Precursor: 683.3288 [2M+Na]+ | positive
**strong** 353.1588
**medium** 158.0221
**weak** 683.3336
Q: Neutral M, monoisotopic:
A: 330.1692
Q: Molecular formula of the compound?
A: C17H22N4O3
Q: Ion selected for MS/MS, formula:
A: C34H44N8NaO6+
Q: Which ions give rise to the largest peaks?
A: 353.1588 C17H22N4NaO3+, 158.0221 C7H5NNaO2+
Q: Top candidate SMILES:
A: Cc1ccc(C(=O)N2CCCC(c3noc(C(C)C)n3)C2)c(=O)[nH]1
Q: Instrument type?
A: Bruker timsTOF Pro 2
Q: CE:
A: stepped 20/40/60 eV
Q: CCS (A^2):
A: 266.7
